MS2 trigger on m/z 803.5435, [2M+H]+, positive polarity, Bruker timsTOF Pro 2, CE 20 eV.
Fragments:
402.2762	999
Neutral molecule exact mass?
401.2678
What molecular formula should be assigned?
C23H35N3O3
Annotated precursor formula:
C46H71N6O6+
Assign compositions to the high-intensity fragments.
402.2762 C23H36N3O3+
